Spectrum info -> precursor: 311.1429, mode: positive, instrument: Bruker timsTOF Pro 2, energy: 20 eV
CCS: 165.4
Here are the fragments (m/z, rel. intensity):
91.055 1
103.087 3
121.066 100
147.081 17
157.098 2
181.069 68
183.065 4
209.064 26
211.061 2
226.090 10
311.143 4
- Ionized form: [M+H]+
- neutral_monoisotopic_mass: 310.1351
- Which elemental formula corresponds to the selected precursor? C15H23N2O3S+
- MolecularFormula: C15H22N2O3S
- RDBE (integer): 6
- Which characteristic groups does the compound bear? amide; methoxy; urea; thioether; benzene ring
- In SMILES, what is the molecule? C(C)(C)NC(=O)NC(=O)C(C)SCc1cccc(OC)c1
